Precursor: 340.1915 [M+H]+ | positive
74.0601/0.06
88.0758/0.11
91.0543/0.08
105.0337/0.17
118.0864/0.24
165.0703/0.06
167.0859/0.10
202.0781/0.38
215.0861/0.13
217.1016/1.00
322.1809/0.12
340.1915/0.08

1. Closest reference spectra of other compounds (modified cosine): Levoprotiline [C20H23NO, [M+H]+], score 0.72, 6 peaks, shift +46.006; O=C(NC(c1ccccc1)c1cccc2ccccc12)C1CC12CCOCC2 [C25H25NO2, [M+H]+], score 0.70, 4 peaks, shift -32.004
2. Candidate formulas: C14H31ClN3O2P (-0.1 ppm), C18H26FNO4 (-1.1 ppm), C21H25NO3 (+2.3 ppm), C16H26ClN5O (+4.8 ppm); 16 CHNOPSFCl formulas within 5 ppm
3. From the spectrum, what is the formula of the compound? C21H25NO3
4. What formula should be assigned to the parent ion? C21H26NO3+
5. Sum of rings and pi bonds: 10
6. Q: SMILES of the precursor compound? OCCN(CC#CCC(O)(c1ccccc1)c1ccccc1)CCO
7. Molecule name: 5-[bis(2-hydroxyethyl)amino]-1,1-diphenylpent-3-yn-1-ol
8. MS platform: Orbitrap ID-X
9. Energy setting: NCE 20/30/60 merged
